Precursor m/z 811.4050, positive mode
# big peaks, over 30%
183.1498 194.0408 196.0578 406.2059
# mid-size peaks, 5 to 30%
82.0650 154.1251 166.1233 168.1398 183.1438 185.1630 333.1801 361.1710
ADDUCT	[2M+H]+
FORMULA	C20H25F2N5O2
GROUPS	amide; primary amine; benzene ring; piperidine; aryl fluoride
SMILES	Cc1c(C(=O)N2CCC(C3OCCCC3N)CC2)nnn1-c1ccc(F)c(F)c1
NAME	2-{1-[1-(3,4-difluorophenyl)-5-methyl-1H-1,2,3-triazole-4-carbonyl]piperidin-4-yl}oxan-3-amine
INSTRUMENT	Bruker timsTOF Pro 2
COLLISION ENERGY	60 eV
CCS	276.9
